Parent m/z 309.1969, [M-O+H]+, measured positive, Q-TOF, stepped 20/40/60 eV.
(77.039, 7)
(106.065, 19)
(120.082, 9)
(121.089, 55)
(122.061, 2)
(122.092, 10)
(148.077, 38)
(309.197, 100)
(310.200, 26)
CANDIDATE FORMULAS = C20H24N2O2 (+2.3 ppm), C13H21FN8O (+7.1 ppm), C17H28N2O2S (-8.1 ppm), C17H25F5 (-9.6 ppm); 27 CHNOPSFCl formulas within 10 ppm
FORMULA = C20H24N2O2
GROUPS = amide, aniline nitrogen, benzene ring, piperidine, furan
SMILES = CN(C(=O)c1occ2c1CCC2)C1CCCN(c2ccccc2)C1
